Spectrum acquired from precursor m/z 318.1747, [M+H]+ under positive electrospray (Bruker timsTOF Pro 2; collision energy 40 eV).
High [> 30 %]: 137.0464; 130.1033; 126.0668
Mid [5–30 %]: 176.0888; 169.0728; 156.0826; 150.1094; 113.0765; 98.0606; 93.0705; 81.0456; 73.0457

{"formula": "C13H21F2N5O2", "fragments": "176.0888 C8H12F2NO+, 150.1094 C7H14F2N+, 130.1033 C7H13FN+, 113.0765 C7H10F+, 73.0457 C4H6F+", "smiles": "c1(COC)nnc(CNC(=O)N2CC(C)C(F)(F)C(C)C2)[nH]1", "name": "4,4-difluoro-N-{[5-(methoxymethyl)-4H-1,2,4-triazol-3-yl]methyl}-3,5-dimethylpiperidine-1-carboxamide"}
